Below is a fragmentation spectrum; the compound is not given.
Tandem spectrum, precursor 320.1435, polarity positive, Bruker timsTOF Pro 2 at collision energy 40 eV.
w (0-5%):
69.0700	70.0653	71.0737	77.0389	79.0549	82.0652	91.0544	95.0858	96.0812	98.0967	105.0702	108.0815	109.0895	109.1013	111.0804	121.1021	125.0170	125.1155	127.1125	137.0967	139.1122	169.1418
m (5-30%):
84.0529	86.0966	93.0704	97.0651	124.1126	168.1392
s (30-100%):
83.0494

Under [M+H]+, neutral M equals 320.1435 - 1.0073 = 319.1362 Da.
Against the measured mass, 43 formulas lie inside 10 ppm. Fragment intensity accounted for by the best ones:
C9H21N9S2 +0.3 ppm, 96%
C11H16F3N7O -1.9 ppm, 96%
C16H21N3O2S +2.4 ppm, 96%
C13H20ClF2N5 -4.1 ppm, 96%
C11H22ClN7S +5.1 ppm, 96%
Explained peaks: C16H21N3O2S ties C9H21N9S2. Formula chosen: C16H21N3O2S (+2.4 ppm, RDBE 8).
Working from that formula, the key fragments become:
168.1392 C10H18NO+, loss of C6H4N2OS
139.1122 C9H15O+, loss of C7H7N3OS
125.0170 C5H5N2S+, loss of C11H17NO2
124.1126 C8H14N+, loss of C8H8N2O2S
97.0651 C6H9O+, loss of C10H13N3OS
95.0858 C7H11+, loss of C9H11N3O2S
93.0704 C7H9+, loss of C9H13N3O2S
86.0966 C5H12N+, loss of C11H10N2O2S
83.0494 C5H7O+, loss of C11H15N3OS
We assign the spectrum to 8,8-dimethyl-N-{[3-(thiophen-3-yl)-1,2,4-oxadiazol-5-yl]methyl}-2-oxabicyclo[4.2.0]octan-7-amine, formula C16H21N3O2S, SMILES CC1(C)C(NCc2nc(-c3ccsc3)no2)C2CCCOC21.
